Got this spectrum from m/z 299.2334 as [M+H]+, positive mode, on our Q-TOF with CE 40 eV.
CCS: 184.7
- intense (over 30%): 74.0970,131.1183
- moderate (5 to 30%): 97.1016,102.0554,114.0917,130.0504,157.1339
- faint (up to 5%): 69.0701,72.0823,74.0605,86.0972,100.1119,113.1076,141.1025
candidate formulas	C16H30N2O3 (+1.6 ppm), C14H27FN6 (-6.7 ppm), C16H30F4 (-7.5 ppm), C14H29F3N2O (+9.8 ppm); 5 CHNOPSFCl formulas within 10 ppm
formula	C16H30N2O3
smiles	CC(C)CNC(=O)CNC(=O)C(C)OC1CCCC(C)C1
